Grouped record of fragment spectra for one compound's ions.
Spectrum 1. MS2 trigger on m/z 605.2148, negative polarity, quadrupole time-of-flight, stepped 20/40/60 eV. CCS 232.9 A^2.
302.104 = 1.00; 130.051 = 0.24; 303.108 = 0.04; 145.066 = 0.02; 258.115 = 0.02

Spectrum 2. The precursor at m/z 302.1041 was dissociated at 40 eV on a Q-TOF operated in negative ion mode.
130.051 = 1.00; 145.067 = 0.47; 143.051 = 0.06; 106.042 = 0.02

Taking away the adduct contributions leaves 303.1110 from 605.2148 as [2M-H]-, 303.1114 from 302.1041 as [M-H]-.
formula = C16H17NO5
fragments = from the [2M-H]- precursor, 302.104 C16H16NO5-; 130.051 C5H8NO3-
name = 4-[2-(1-benzofuran-2-yl)propanoyl]morpholine-2-carboxylic acid
smiles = CC(C(=O)N1CCOC(C(=O)O)C1)c1cc2ccccc2o1
